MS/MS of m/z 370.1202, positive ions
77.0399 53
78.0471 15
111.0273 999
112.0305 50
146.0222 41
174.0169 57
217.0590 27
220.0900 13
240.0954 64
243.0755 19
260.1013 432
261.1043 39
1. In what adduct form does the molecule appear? [M+H]+
2. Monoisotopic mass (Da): 369.1123
3. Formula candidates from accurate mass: C12H21F5NO4P (+0.2 ppm), C12H16FN9O2S (-0.7 ppm), C9H20ClF4N7S (+1.0 ppm), C17H18F3N3OS (+1.8 ppm); 109 CHNOPSFCl formulas within 10 ppm
4. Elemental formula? C17H18F3N3OS
5. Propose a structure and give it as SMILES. CC(c1ccsc1)N1CCN(C(=O)c2ccncc2C(F)(F)F)CC1
6. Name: 1-[1-(thiophen-3-yl)ethyl]-4-[3-(trifluoromethyl)pyridine-4-carbonyl]piperazine
7. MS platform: Bruker timsTOF Pro 2
8. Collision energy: 20/40/60 eV combined
9. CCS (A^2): 181.7
